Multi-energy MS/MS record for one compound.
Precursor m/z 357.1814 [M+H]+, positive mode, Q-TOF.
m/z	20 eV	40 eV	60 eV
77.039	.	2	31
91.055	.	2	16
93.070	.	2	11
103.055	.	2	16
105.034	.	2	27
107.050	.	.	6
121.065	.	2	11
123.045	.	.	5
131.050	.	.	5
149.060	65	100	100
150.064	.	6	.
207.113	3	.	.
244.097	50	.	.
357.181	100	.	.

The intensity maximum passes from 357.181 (C20H25N2O4+) at low energy to 149.060 (C9H9O2+) at high energy.
Q: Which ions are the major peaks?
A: 244.097 C14H14NO3+, 149.060 C9H9O2+, 121.065 C8H9O+, 105.034 C7H5O+, 103.055 C8H7+, 93.070 C7H9+, 91.055 C7H7+, 77.039 C6H5+
Q: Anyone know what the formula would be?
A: C20H24N2O4
Q: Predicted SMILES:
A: COC1CC(COc2cccnc2)N(Cc2cccc3c2OCCO3)C1
